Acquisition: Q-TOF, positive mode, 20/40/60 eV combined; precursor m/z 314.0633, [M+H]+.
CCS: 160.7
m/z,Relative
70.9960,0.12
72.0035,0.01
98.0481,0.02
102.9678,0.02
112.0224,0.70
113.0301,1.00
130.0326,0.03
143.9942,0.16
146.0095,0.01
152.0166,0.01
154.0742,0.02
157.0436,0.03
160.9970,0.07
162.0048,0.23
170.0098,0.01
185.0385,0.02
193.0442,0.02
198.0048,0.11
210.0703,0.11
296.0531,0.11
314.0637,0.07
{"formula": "C12H15N3O3S2", "rdbe": "7", "smiles": "Cc1cc(NC(=O)C(C)S(=O)Cc2csc(C)n2)on1"}
